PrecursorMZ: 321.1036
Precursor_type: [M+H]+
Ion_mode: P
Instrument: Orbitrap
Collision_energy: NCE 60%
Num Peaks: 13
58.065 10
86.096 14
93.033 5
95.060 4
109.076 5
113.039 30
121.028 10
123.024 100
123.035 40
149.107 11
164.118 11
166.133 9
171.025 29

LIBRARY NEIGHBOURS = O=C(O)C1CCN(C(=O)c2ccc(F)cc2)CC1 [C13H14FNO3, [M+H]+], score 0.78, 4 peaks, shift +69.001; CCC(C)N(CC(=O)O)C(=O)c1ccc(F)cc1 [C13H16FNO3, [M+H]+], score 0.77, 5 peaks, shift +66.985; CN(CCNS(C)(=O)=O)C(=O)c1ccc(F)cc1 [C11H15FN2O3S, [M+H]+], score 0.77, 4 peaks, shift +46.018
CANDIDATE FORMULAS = C13H21ClN2O3S (+0.6 ppm), C12H13FN8S (-1.5 ppm), C12H23Cl2FO4 (+1.8 ppm), C16H14F2N2O3 (-2.9 ppm), C14H14ClFN6 (+3.4 ppm); 37 CHNOPSFCl formulas within 5 ppm
FORMULA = C16H14F2N2O3
PRECURSOR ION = C16H15F2N2O3+
RDBE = 10
